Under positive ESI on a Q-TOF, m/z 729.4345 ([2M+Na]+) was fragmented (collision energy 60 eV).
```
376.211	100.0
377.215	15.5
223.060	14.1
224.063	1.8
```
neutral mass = 353.2216
formula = C20H27N5O
precursor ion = C40H54N10NaO2+
fragments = 376.211 C20H27N5NaO+; 223.060 C10H8N4NaO+
rdbe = 10
smiles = CC1(C)C2CCC1(C)C(NC(=O)NCc1nncn1-c1ccccc1)C2
